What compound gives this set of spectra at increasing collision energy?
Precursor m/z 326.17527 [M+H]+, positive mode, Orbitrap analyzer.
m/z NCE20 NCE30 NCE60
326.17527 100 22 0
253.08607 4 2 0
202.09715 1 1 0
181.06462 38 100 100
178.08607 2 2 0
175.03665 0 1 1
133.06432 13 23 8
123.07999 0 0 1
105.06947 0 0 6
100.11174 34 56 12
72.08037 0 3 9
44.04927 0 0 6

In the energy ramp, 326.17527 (C20H24NO3+) starts as the base peak and 181.06462 (C13H9O+) ends as it.
1. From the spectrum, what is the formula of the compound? C20H23NO3
2. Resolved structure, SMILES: CCN(CC)CCOC(=O)C1c2ccccc2Oc2ccccc21
